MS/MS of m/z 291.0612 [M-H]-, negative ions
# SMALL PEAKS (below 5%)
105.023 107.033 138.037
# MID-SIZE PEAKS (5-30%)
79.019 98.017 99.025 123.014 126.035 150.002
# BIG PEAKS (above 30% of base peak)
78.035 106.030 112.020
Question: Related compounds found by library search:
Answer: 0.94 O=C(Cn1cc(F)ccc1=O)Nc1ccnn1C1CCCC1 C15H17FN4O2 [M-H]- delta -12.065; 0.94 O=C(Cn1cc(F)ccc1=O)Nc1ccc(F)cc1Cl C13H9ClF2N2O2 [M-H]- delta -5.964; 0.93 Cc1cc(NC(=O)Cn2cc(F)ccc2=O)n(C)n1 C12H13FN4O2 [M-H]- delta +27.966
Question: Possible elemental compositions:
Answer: C14H13FN2O2S (+1.0 ppm), C12H15F2O4P (+3.0 ppm), C9H16N4O3S2 (+7.2 ppm); 55 CHNOPSFCl formulas within 10 ppm
Question: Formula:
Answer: C14H13FN2O2S
Question: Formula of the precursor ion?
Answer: C14H12FN2O2S-
Question: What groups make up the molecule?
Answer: amide; thioether; benzene ring; pyridine; aryl fluoride
Question: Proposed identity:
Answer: 2-(5-fluoro-2-oxo-1,2-dihydropyridin-1-yl)-N-[3-(methylsulfanyl)phenyl]acetamide
Question: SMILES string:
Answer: CSc1cccc(NC(=O)Cn2cc(F)ccc2=O)c1
Question: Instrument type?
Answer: Bruker timsTOF Pro 2
Question: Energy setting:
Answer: 40 eV
Question: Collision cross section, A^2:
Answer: 168.7
